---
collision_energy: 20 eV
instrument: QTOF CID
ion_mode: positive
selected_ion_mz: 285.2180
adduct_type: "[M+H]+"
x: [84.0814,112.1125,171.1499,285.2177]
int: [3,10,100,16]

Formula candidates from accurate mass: C15H28N2O3 (+2.6 ppm), C13H25FN6 (-6.2 ppm), C8H25FN8O2 (+8.0 ppm); 4 CHNOPSFCl formulas within 10 ppm. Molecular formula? C15H28N2O3. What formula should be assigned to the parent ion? C15H29N2O3+. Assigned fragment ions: 171.1499 C9H19N2O+, 112.1125 C7H14N+. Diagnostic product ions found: 84.0814 = tetrahydropyridinium (piperidine type). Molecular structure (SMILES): CC(C)N1CCCC(N(C)C2(CO)CCOCC2)C1=O.
